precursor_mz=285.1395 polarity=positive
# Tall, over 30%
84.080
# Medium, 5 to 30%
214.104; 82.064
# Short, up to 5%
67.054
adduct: [M+H]+
formula: C14H18F2N2O2
fragments: 214.104 C11H14F2NO+, 84.080 C5H10N+, 82.064 C5H8N+
diagnostic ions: 84.080 = tetrahydropyridinium (piperidine type)
smiles: CC(N)C(=O)N1CCC(Oc2ccc(F)cc2F)CC1
name: 2-amino-1-[4-(2,4-difluorophenoxy)piperidin-1-yl]propan-1-one
instrument: Bruker timsTOF Pro 2
collision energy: 40 eV
ccs: 163.5
